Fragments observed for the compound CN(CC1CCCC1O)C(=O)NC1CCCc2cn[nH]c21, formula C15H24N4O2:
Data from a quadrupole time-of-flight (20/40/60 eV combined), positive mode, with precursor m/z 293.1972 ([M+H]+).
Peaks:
over 30%: 121.0767	130.1230	155.1183	173.1284	293.1967 | 5 to 30%: 94.0651	112.1125	156.1025 | up to 5%: 164.0805
Collision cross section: 168.1
